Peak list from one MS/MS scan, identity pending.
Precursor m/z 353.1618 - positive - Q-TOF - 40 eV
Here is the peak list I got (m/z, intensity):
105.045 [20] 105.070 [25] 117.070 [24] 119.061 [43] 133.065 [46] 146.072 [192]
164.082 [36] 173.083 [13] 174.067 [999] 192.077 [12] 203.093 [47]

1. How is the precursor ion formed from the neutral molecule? [M+H]+
2. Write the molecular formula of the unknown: C19H20N4O3
3. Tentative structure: Cc1cc2ncc(C(=O)NCC(Cc3ccccc3)C(=O)O)c(C)n2n1
